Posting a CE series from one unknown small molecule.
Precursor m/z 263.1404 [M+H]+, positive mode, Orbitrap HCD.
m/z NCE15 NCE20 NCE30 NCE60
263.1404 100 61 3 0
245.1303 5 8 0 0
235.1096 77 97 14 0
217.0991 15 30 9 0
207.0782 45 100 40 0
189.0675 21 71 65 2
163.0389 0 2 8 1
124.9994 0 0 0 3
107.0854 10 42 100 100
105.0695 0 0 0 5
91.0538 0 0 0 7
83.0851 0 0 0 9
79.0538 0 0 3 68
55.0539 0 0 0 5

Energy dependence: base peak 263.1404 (C12H24O4P+) at low CE -> 107.0854 (C8H11+) at high CE.
{"fragments": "235.1096 C10H20O4P+; 217.0991 C10H18O3P+; 207.0782 C8H16O4P+; 189.0675 C8H14O3P+; 107.0854 C8H11+; 79.0538 C6H7+", "formula": "C12H23O4P", "smiles": "CCOP(=O)(CC(=O)C1CCCCC1)OCC", "name": "Diethyl (2-cyclohexyl-2-oxoethyl)phosphonate"}
